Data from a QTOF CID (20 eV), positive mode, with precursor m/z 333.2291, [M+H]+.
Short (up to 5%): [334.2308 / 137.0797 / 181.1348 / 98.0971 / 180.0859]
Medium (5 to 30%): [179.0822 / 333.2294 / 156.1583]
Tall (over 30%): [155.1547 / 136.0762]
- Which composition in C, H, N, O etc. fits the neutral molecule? C18H28N4O2
- Which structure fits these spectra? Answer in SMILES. Cc1ccc(CNC(=O)N2CCN(C3CC3)CC(C)C2)c(=O)n1C
- Substance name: 4-cyclopropyl-N-[(1,6-dimethyl-2-oxo-1,2-dihydropyridin-3-yl)methyl]-6-methyl-1,4-diazepane-1-carboxamide
